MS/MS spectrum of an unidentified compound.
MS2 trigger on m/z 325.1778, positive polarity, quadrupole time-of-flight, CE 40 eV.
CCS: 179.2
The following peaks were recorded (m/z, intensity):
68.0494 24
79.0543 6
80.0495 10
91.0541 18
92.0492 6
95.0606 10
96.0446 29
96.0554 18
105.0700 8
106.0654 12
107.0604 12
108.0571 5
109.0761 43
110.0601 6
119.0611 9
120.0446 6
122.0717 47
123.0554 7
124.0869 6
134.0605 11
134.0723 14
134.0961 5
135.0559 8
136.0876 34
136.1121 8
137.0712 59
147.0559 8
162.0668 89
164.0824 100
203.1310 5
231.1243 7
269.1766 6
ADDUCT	[M+H]+
PRECURSOR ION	C17H21N6O+
FRAGMENTS	162.0668 C8H8N3O+, 106.0654 C7H8N+, 96.0446 C5H6NO+, 91.0541 C7H7+, 68.0494 C4H6N+
FORMULA	C17H20N6O
GROUPS	amide; pyrrolidine; pyrazole
SMILES	Cc1c(C(=O)N2CC3C4C=CC(C4)C3C2)nnn1-c1cnn(C)c1
